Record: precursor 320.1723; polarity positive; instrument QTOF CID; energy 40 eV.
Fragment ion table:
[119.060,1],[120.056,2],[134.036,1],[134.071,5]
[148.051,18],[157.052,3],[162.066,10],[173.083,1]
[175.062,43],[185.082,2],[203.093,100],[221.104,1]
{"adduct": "[M+H]+", "neutral_mass": "319.1644", "precursor_ion": "C15H22N5O3+", "fragments": "203.093 C10H11N4O+; 175.062 C8H7N4O+; 162.066 C8H8N3O+; 148.051 C7H6N3O+; 134.071 C7H8N3+", "formula": "C15H21N5O3", "rdbe": "8", "groups": "carboxylic acid, amide, pyrazole", "smiles": "OC(=O)CN(CCC)C(=O)c1cn(C)nc1-c1cnn(CC)c1"}
